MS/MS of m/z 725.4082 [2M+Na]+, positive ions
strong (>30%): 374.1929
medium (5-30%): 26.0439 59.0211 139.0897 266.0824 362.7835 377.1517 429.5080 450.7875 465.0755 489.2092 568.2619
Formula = C19H30ClN3O
Precursor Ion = C38H60Cl2N6NaO2+
Smiles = CCC(NC(=O)NC1CCN(CC(C)C)CC1)c1ccc(Cl)cc1
Name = 1-[1-(4-chlorophenyl)propyl]-3-[1-(2-methylpropyl)piperidin-4-yl]urea
Instrument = Bruker timsTOF Pro 2
Collision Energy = 40 eV
